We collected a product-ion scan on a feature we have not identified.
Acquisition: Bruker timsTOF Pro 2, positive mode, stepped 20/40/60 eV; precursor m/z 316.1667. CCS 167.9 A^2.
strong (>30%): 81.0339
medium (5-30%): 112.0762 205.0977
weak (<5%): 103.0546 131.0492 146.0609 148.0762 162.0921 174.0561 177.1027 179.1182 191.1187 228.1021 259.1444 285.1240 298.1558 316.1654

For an [M+H]+ ion, the uncharged species has mass 316.1667 - 1.0073 = 315.1594 Da.
For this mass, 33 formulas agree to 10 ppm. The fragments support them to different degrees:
C10H21N9OS +1.4 ppm, 100%
C17H21N3O3 +3.6 ppm, 100%
C12H22ClN7O +6.3 ppm, 98%
Tie-break: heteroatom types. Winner C17H21N3O3 (+3.6 ppm, RDBE 9); runner-up C10H21N9OS needs more element kinds.
Given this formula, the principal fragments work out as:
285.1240 C16H17N2O3+, loss of methylamine (CH5N)
259.1444 C15H19N2O2+, loss of C2H3NO
205.0977 C11H13N2O2+, loss of C6H9NO
112.0762 C6H10NO+, loss of C11H12N2O2
81.0339 C5H5O+, loss of C12H17N3O2
Annotation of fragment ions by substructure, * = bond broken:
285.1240 *C(=O)c1cccc(CCNC(=O)N(C)Cc2ccco2)c1
259.1444 *c1cccc(CCNC(=O)N(C)Cc2ccco2)c1
205.0977 *C(=O)NCCc1cccc(C(=O)NC)c1
112.0762 *N(C)Cc1ccco1
Confirmed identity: 3-[2-({[(furan-2-yl)methyl](methyl)carbamoyl}amino)ethyl]-N-methylbenzamide, C17H21N3O3, CNC(=O)c1cccc(CCNC(=O)N(C)Cc2ccco2)c1
